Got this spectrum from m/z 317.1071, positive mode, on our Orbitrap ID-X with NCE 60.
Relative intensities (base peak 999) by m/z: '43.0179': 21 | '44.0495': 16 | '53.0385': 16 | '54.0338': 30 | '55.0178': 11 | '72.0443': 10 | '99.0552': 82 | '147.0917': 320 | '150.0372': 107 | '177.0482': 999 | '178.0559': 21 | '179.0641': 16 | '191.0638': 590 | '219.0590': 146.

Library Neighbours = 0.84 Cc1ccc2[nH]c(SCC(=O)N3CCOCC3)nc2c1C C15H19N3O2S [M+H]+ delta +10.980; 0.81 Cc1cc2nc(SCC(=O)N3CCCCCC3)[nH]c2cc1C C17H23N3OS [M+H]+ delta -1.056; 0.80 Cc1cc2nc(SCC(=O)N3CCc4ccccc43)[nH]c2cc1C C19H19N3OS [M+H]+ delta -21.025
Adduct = [M+H]+
Formula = C15H16N4O2S
Smiles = Cc1cc(NC(=O)CSc2nc3cc(C)c(C)cc3[nH]2)no1
Name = 2-[(5,6-dimethyl-1H-benzimidazol-2-yl)sulfanyl]-N-(5-methyl-1,2-oxazol-3-yl)acetamide
